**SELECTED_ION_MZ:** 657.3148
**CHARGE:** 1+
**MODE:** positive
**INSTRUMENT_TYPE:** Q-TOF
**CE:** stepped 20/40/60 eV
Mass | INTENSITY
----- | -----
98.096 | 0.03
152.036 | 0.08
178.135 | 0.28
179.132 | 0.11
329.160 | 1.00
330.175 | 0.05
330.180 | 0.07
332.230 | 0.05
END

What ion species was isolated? [2M+H]+
Neutral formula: C17H20N4O3
What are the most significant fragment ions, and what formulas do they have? 329.160 C17H21N4O3+; 178.135 C10H16N3+; 152.036 C7H6NO3+
Structure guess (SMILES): c1(C)ccncc1N1CCN(C(=O)c2c[nH]c(=O)cc2OC)CC1
